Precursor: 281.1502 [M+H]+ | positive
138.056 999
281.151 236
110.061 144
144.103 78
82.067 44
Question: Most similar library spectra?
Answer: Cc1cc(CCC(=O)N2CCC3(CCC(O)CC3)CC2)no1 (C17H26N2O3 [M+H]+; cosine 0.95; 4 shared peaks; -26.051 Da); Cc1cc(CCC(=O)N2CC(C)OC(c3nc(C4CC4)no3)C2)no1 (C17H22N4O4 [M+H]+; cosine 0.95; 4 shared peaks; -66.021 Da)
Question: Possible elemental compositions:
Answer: C7H17F5N6 (-2.0 ppm), C14H20N2O4 (+2.2 ppm), C14H20F4O (-7.5 ppm), C13H23F2O2P (+9.1 ppm), C11H24N2O4S (-9.8 ppm); 19 CHNOPSFCl formulas within 10 ppm
Question: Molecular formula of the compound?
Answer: C14H20N2O4
Question: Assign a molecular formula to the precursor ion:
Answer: C14H21N2O4+
Question: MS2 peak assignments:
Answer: 144.103 C7H14NO2+; 138.056 C7H8NO2+; 110.061 C6H8NO+; 82.067 C5H8N+
Question: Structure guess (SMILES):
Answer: Cc1cc(CCC(=O)N2CCC(CC(=O)O)CC2)no1
Question: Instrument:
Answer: Bruker timsTOF Pro 2
Question: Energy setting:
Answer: 20/40/60 eV combined
Question: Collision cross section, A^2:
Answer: 166.7
